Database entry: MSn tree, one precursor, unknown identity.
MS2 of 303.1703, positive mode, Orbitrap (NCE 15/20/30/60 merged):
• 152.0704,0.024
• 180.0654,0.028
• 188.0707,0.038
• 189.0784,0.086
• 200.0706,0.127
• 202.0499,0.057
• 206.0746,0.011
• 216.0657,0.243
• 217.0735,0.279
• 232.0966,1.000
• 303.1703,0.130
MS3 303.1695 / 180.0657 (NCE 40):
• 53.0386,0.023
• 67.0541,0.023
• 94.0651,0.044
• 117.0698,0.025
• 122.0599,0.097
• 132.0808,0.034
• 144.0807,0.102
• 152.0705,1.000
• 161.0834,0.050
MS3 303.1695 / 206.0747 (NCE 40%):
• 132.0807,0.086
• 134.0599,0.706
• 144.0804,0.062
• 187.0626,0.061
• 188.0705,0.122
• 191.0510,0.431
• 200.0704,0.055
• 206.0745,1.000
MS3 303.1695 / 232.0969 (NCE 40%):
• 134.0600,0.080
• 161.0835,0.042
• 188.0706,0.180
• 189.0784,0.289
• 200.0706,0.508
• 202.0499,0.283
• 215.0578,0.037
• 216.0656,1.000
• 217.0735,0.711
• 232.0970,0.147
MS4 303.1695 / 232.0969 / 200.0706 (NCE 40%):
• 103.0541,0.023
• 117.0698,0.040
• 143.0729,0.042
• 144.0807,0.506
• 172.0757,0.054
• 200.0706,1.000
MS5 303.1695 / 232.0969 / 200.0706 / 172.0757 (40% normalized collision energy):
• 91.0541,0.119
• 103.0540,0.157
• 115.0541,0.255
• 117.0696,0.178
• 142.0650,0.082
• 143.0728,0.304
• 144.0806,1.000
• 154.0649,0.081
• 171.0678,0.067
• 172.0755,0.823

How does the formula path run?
C17H23N2O3+, minus C4H9N gives C13H14NO3+, minus CH4O gives C12H10NO2+, minus CO gives C11H10NO+
{"adduct": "[M+H]+", "formula": "C17H22N2O3", "smiles": "COc1ccc(OC)c2c(=O)c(CN3CCCC3)c(C)[nH]c12"}
